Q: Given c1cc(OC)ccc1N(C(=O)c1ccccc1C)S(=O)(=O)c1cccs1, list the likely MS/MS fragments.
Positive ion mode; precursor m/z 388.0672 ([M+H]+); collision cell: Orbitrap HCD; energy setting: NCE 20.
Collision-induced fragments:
119.049; 58 | 204.048; 3 | 224.083; 10 | 240.102; 13 | 241.110; 100 | 388.067; 2
